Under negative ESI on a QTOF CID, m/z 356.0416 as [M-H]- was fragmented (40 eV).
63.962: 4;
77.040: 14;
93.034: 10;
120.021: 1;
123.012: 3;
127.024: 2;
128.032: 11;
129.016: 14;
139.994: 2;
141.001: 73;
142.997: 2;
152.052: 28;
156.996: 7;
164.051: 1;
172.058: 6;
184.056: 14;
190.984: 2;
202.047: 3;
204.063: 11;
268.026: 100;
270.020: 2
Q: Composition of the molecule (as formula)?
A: C15H13F2NO5S
Q: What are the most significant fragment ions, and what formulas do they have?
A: 152.052 C8H7FNO-; 141.001 C6H5O2S-; 77.040 C6H5-
Q: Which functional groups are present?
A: carboxylic acid; alcohol; aniline nitrogen; sulfonamide; benzene ring; aryl fluoride
Q: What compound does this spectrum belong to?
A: 3-[(2,4-difluorophenyl)(2-hydroxyethyl)sulfamoyl]benzoic acid
Q: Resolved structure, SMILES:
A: O=C(O)c1cccc(S(=O)(=O)N(CCO)c2ccc(F)cc2F)c1
